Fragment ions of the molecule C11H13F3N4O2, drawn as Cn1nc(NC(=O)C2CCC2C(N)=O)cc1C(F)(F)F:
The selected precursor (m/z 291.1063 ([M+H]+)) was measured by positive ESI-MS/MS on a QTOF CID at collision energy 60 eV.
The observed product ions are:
81.0343 21
81.0445 11 (C4H5N2+)
91.9946 46
98.0613 34 (C5H8NO+)
102.0152 24
104.0312 60
122.0224 63
122.0340 20 (C5H4N3O+)
123.0422 14
124.0364 17
144.0562 15 (C8H6N3+)
146.0529 54 (C5H6F2N3+)
151.0357 21
156.0369 14 (C6H4F2N3+)
164.0440 31 (C5H5F3N3+)
166.0603 50
172.0327 100
176.0435 98 (C6H5F3N3+)
192.0389 30 (C6H5F3N3O+)
202.0573 11
Ion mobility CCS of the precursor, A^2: 159.4
